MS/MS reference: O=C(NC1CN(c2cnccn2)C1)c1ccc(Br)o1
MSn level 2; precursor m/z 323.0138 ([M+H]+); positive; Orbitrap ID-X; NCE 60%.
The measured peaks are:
{"MZ": [134.0710, 107.0600, 172.9232, 108.0553, 97.0392, 81.0443, 80.0490, 133.0632, 135.0550, 116.9331, 96.0551, 52.0179, 117.0443, 93.0444, 171.9391], "ab": [100, 39, 39, 28, 13, 9, 7, 6, 5, 3, 2, 2, 2, 2, 2]}
